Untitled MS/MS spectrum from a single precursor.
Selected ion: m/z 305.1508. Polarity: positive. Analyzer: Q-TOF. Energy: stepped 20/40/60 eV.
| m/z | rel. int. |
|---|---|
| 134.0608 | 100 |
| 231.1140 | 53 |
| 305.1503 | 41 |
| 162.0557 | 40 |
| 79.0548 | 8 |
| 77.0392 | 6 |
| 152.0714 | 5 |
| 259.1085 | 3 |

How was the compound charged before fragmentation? [M+H]+
What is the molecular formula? C16H20N2O4
Output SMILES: CCOC(=O)C1CCCN1C(=O)c1cc2c(cn1)OCCC2
Name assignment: ethyl 1-{2H,3H,4H-pyrano[2,3-c]pyridine-6-carbonyl}pyrrolidine-2-carboxylate
